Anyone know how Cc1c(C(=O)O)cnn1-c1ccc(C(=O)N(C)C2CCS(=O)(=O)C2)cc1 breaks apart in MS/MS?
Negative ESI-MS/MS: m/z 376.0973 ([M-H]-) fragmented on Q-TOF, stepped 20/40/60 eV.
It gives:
productMz = { 63.963, 92.051, 149.072, 157.077, 175.088, 214.099, 240.114, 267.082, 332.108, 376.099 };
ab = { 2, 9, 9, 12, 3, 15, 6, 14, 100, 30 };
ion = ["O2S-", "C6H6N-", "", "C10H9N2-", "C10H11N2O-", "C12H12N3O-", "C14H14N3O-", "", "C16H18N3O3S-", "C17H18N3O5S-"]
Collision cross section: 206.6
